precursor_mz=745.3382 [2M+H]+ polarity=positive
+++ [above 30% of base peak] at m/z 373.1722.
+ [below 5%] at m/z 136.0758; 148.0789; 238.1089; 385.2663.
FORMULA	C21H22F2N2O2
FRAGMENTS	373.1722 C21H23F2N2O2+
SMILES	CC(=O)Nc1ccc(CNC(=O)C2(c3cc(F)cc(F)c3)CCCC2)cc1
INSTRUMENT	Bruker timsTOF Pro 2
COLLISION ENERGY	20 eV
CCS	252.2
